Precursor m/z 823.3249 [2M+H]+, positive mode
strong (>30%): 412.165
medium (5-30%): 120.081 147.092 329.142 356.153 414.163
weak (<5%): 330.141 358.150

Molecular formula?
C20H22ClN7O
Connectivity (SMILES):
Cc1c(Cl)ccc2c1N(C(=O)C1CCN(c3ccc4nnnn4n3)CC1)CCC2
MS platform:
Bruker timsTOF Pro 2
Energy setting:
20/40/60 eV combined
CCS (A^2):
283.0
